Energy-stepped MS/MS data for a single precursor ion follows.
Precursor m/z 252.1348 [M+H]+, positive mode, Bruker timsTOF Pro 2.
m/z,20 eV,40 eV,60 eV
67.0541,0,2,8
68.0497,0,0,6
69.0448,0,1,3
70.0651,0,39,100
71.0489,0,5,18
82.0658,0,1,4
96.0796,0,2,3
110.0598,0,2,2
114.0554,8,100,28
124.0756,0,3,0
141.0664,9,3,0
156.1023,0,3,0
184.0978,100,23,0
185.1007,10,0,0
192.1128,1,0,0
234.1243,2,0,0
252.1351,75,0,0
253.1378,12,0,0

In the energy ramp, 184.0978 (C9H14NO3+) starts as the base peak and 70.0651 (C4H8N+) ends as it.
Which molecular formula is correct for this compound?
C12H17N3O3
Structure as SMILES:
n1(CCC(=O)N2CCCC2CC(=O)O)ccnc1
